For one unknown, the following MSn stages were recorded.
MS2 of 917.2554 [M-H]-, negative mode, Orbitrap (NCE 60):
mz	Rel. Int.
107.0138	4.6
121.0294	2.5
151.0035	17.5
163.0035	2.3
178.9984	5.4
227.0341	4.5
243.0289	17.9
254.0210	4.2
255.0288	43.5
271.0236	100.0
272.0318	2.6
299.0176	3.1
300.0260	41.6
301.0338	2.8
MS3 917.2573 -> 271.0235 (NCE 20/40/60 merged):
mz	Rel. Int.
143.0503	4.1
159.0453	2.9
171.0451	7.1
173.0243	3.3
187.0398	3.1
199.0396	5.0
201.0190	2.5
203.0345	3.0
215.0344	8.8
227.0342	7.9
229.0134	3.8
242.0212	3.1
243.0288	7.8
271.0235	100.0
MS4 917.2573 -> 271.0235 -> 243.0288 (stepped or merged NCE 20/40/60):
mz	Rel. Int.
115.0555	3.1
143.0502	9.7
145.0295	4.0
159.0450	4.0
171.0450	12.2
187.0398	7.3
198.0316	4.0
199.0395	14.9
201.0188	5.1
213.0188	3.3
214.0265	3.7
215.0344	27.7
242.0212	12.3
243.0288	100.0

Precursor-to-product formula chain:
C39H49O25- -(C25H42O19)-> C14H7O6- -(CO)-> C13H7O5-
- Identify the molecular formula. C39H50O25
- Suggested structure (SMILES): CC1OC(OCC2OC(Oc3c(-c4ccc(O)c(O)c4)oc4cc(O)cc(O)c4c3=O)C(OC3OC(C)C(O)C(OC4OC(CO)C(O)C(O)C4O)C3O)C(O)C2O)C(O)C(O)C1O
